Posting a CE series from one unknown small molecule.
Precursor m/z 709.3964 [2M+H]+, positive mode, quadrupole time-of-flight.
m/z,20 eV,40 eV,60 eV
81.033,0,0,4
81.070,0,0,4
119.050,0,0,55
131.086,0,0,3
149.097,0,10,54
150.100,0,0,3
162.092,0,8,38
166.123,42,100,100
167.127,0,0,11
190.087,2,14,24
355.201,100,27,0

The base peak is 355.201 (C21H27N2O3+) when the collision energy is low and 166.123 (C10H16NO+) when it is high.
Question: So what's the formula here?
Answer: C21H26N2O3
Question: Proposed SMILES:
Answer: Cc1cccc(C(=O)NC(C)C(=O)N2CCC(C)CC2c2ccco2)c1
